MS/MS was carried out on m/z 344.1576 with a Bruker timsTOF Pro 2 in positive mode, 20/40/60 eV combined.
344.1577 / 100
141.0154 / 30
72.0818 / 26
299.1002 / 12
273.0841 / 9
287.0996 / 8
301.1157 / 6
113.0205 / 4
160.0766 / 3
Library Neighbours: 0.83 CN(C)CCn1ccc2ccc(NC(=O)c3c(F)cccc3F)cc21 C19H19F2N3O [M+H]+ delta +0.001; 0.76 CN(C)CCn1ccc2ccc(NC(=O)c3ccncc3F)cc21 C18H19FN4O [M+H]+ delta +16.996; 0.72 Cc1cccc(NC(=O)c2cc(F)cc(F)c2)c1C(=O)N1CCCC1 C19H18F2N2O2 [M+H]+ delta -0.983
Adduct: [M+H]+
Formula: C19H19F2N3O
Fragments: 301.1157 C17H15F2N2O+, 299.1002 C17H13F2N2O+, 287.0996 C16H13F2N2O+, 273.0841 C15H11F2N2O+, 141.0154 C7H3F2O+, 113.0205 C6H3F2+, 72.0818 C4H10N+
Groups: amide, tertiary amine, benzene ring, indole, aryl fluoride
Smiles: CN(C)CCn1ccc2cc(NC(=O)c3c(F)cccc3F)ccc21
